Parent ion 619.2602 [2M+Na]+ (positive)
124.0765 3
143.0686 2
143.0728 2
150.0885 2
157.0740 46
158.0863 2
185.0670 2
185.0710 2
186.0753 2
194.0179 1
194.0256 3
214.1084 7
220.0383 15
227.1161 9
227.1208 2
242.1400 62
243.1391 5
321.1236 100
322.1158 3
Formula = C14H22N2O3S
Fragments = 227.1161 C12H16N2NaO+; 194.0256 C7H9NNaO2S+; 157.0740 C8H10N2Na+
Rdbe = 5
Groups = amide, aniline nitrogen, sulfonamide, benzene ring
Smiles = CCC(C)C(=O)NC(C)c1ccccc1NS(C)(=O)=O
Instrument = Bruker timsTOF Pro 2
Collision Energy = 60 eV
Ccs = 239.4
